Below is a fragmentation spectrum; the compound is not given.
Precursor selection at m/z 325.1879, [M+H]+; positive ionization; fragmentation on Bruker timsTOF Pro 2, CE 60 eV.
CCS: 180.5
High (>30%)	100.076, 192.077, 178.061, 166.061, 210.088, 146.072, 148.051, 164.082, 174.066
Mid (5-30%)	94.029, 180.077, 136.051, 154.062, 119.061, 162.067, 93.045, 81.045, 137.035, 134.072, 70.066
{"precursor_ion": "C15H25N4O4+", "fragments": "192.077 C9H10N3O2+; 178.061 C8H8N3O2+; 100.076 C5H10NO+", "formula": "C15H24N4O4", "rdbe": "6", "smiles": "CCOC(=O)c1cnc(NC(CO)CN2CCOCC2)nc1C"}
